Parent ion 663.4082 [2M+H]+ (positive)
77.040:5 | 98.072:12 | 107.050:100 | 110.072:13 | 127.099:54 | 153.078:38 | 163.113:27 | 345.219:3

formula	C17H25N5O2
fragments	153.078 C6H9N4O+, 127.099 C5H11N4+, 107.050 C7H7O+
diagnostic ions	107.050 = hydroxybenzyl, 77.040 = phenyl
groups	urea, benzene ring
smiles	CCn1cnnc1CNC(=O)NCc1ccc(OCC(C)C)cc1
instrument	Bruker timsTOF Pro 2
collision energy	60 eV
ccs	259.8
